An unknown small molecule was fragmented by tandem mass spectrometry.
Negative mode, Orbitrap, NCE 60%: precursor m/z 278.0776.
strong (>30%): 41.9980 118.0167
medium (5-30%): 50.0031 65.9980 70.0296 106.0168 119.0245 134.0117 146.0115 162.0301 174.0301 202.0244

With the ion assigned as [M-H]-, the free molecule has mass 278.0776 + 1.0073 = 279.0849.
With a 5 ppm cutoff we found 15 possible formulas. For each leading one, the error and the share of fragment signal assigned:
C10H15F2N3O2S -1.5 ppm, 84%
C12H13N3O5 -2.3 ppm, 100%
C13H14FN3OS +2.6 ppm, 78%
The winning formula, C12H13N3O5, shows a -2.3 ppm deviation and RDBE 8.
Fragment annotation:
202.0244 C9H4N3O3-, loss of C3H8O2
174.0301 C8H4N3O2-, loss of C4H8O3
162.0301 C7H4N3O2-, loss of C5H8O3
146.0115 C7H2N2O2-, loss of C5H10NO3
119.0245 C6H3N2O-, loss of C6H9NO4
118.0167 C6H2N2O-, loss of C6H10NO4
70.0296 C3H4NO-, loss of C9H8N2O4
65.9980 C3NO-, loss of C9H12N2O4
41.9980 CNO-, loss of C11H12N2O4; cyanate
Structural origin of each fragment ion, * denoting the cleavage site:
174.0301 *NC(=O)c1cnc2onc(C)c2c1
162.0301 *NC(=O)c1cnc2onc(*)c2c1
146.0115 *C(=O)c1cnc2onc(*)c2c1
119.0245 *c1cnc2onc(*)c2c1
ID: c1(C(=O)NCC(C)(O)C(=O)O)cnc2onc(C)c2c1  FORMULA: C12H13N3O5
